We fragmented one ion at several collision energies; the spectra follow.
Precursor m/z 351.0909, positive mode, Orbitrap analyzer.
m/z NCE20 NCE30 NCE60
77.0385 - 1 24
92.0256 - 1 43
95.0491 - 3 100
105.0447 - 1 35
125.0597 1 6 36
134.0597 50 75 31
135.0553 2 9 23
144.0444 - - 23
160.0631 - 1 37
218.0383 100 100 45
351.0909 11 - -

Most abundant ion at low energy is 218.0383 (C10H8N3OS+); at high energy it is 95.0491 (C6H7O+).
Question: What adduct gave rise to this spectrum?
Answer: [M+H]+
Question: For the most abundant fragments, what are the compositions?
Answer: 218.0383 C10H8N3OS+, 134.0597 C8H8NO+, 95.0491 C6H7O+, 92.0256 C6H4O+, 77.0385 C6H5+
Question: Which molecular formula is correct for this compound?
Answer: C18H14N4O2S
Question: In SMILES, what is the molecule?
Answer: COc1ccc(C2Nn3c(nnc3-c3cc4ccccc4o3)S2)cc1
